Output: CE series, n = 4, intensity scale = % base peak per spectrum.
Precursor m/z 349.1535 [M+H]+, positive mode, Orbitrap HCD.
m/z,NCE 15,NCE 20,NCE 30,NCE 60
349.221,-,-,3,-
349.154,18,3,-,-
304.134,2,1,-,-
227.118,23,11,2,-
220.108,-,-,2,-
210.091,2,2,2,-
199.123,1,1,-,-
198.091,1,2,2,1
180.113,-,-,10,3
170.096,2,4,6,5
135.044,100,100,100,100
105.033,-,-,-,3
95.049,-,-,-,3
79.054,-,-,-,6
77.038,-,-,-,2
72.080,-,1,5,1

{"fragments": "227.118 C14H15N2O+, 135.044 C8H7O2+", "formula": "C21H20N2O3", "smiles": "Cc1ccc(-n2cccc2CC(=O)NCc2ccc3c(c2)OCO3)cc1", "name": "N-[(2H-1,3-BENZODIOXOL-5-YL)METHYL]-2-[1-(4-METHYLPHENYL)-1H-PYRROL-2-YL]ACETAMIDE"}
